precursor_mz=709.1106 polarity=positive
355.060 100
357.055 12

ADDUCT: [2M+H]+
FORMULA: C15H15FN2O3S2
INSTRUMENT: Bruker timsTOF Pro 2
COLLISION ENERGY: 20 eV
CCS: 239.0
